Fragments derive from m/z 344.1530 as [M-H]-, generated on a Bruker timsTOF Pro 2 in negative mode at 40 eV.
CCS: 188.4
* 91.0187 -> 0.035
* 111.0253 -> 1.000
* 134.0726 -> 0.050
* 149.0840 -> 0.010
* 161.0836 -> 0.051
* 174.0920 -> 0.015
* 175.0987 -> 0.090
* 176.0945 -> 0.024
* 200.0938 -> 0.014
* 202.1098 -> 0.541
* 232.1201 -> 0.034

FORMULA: C17H20FN5O2
SMILES: CC(C)c1cc(NCC(O)COc2cccc(F)c2)n2ncnc2n1
